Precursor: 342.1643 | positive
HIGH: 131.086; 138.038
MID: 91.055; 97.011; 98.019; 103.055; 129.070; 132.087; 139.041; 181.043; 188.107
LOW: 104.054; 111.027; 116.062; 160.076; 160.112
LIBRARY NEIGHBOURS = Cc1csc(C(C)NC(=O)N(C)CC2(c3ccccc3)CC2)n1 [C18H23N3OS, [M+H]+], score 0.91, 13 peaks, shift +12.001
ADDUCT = [M+H]+
FORMULA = C19H23N3OS
GROUPS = urea, benzene ring, thiazole
SMILES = C(N(C)C(=O)NCc1nc(C2CC2)cs1)C1(c2ccccc2)CC1
INSTRUMENT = Bruker timsTOF Pro 2
COLLISION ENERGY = 40 eV
CCS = 177.4
